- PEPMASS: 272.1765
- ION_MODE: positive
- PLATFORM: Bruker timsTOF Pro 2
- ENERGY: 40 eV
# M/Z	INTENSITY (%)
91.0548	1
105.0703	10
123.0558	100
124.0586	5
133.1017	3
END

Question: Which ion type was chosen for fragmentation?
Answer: [M+H]+
Question: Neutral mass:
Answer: 271.1685
Question: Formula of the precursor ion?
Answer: C16H22N3O+
Question: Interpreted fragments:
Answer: 123.0558 C6H7N2O+; 105.0703 C8H9+
Question: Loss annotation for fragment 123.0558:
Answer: C10H15N
Question: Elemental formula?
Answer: C16H21N3O
Question: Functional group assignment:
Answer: amide; benzene ring; pyrazole
Question: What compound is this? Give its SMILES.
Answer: CCc1ccc(CCNC(=O)c2cc(C)n(C)n2)cc1
